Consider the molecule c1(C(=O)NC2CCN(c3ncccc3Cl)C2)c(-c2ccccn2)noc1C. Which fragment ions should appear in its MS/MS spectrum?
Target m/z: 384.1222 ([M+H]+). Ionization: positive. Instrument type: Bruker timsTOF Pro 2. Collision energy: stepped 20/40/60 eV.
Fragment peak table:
- > 30 %: 187.0512, 384.1224
- 5–30 %: 78.0343, 111.9956, 117.0453, 141.0222, 145.0406, 181.0536
- ≤ 5 %: 129.0220, 153.0224, 159.0560, 166.0300, 186.0672, 199.0641, 256.1080
